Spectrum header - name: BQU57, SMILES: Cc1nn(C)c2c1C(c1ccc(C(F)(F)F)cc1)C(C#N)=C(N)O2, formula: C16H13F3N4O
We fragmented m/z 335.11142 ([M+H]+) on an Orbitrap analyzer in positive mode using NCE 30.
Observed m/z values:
[(113.07069, 0.02) (C5H9N2O+); (201.10239, 0.13) (C12H13N2O+); (228.06358, 0.05); (255.07454, 0.02) (C12H10F3N2O+); (269.09027, 1.00) (C13H12F3N2O+); (270.09821, 0.47) (C13H13F3N2O+); (335.11230, 0.12) (C16H14F3N4O+)]
